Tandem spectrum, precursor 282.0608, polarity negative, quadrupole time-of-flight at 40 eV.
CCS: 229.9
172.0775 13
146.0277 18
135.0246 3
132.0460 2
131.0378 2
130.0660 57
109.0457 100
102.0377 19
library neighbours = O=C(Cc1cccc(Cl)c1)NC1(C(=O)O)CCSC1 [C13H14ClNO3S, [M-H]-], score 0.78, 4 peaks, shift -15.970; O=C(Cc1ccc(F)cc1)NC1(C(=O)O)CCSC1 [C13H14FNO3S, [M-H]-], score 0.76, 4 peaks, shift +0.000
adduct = [M-H]-
candidate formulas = C13H14FNO3S (+0.8 ppm), C7H14ClN5O5 (-1.0 ppm), C8H18ClN5S2 (-4.0 ppm), C10H12F3NO5 (+4.7 ppm), C8H17N3O4S2 (+7.2 ppm); 34 CHNOPSFCl formulas within 10 ppm
formula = C13H14FNO3S
smiles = O=C(Cc1ccccc1F)NC1(C(=O)O)CCSC1
